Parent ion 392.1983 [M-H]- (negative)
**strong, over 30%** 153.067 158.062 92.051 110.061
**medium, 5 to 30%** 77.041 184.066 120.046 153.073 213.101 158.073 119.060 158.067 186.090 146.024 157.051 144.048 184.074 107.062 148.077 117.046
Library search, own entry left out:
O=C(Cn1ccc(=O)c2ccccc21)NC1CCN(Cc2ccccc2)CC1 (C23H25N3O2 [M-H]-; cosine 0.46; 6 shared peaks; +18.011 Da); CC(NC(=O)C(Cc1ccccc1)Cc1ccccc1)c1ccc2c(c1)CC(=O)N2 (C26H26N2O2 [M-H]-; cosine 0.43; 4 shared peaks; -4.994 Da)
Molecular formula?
C23H27N3O3
SMILES:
CCNC(=O)c1ccc(CNC(=O)C2CCCCN2C(=O)c2ccccc2)cc1
What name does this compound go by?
1-benzoyl-N-{[4-(ethylcarbamoyl)phenyl]methyl}piperidine-2-carboxamide
MS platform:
Bruker timsTOF Pro 2
Which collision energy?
60 eV
Collision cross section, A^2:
196.0
